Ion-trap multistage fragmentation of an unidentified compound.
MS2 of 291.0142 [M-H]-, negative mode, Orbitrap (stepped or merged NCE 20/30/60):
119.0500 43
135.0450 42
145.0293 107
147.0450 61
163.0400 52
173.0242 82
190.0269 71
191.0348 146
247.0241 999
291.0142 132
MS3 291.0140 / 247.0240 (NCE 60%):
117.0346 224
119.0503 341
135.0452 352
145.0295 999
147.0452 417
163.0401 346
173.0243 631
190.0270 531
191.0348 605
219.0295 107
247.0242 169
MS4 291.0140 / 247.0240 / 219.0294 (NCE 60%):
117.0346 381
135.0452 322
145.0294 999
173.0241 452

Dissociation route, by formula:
C13H7O8-, minus CO2 gives C12H7O6-, minus CO gives C11H7O5-
FORMULA: C13H8O8
CLASS: Phenylpropanoids and polyketides / Isocoumarins and derivatives
NP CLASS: Shikimates and Phenylpropanoids > Coumarins
NAME: (1S)-7,8,9-trihydroxy-3,5-dioxo-1,2-dihydrocyclopenta[c]isochromene-1-carboxylic acid
SMILES: O=C1CC(C(=O)O)c2c1oc(=O)c1cc(O)c(O)c(O)c21
